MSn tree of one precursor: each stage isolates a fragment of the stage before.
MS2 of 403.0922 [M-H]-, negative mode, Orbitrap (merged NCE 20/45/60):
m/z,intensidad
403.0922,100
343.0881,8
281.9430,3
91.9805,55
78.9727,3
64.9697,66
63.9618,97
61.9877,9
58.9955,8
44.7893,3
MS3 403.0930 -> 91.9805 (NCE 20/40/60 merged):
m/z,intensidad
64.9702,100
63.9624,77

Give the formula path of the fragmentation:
C17H24ClN2O3S2- -(C16H22ClNOS)-> CH2NO2S-
Question: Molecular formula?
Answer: C17H25ClN2O3S2
Question: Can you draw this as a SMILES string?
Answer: O=S(=O)(Cc1ccccc1Cl)NCC1(N2CCSCC2)CCOCC1
